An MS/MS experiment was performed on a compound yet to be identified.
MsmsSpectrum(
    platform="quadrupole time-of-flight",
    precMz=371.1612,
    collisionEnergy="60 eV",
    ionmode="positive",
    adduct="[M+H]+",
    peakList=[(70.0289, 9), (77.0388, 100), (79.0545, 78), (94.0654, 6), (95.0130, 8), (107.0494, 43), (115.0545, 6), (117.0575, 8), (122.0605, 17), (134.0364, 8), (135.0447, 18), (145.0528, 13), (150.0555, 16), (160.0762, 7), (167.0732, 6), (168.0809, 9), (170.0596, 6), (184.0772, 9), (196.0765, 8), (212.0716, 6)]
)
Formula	C20H22N2O5
Groups	amide, methoxy, benzene ring, morpholine, furan
Smiles	c1(NC(=O)C2CC2c2ccco2)cc(C(=O)N2CCOCC2)ccc1OC
